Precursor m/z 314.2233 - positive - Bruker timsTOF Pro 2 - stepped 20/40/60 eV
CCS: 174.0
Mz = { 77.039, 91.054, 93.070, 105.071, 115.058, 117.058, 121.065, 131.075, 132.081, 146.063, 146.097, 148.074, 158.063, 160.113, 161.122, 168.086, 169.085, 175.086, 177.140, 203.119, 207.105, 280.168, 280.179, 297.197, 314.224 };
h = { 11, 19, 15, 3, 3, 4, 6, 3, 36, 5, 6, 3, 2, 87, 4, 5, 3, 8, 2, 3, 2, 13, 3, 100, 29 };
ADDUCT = [M+H]+
NEUTRAL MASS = 313.2154
PRECURSOR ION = C19H28N3O+
FORMULA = C19H27N3O
GROUPS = amide; primary amine; benzene ring
SMILES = c1(CCN)ccc2c(c1)CCCN2C(=O)C1CC2CC(N)C2C1
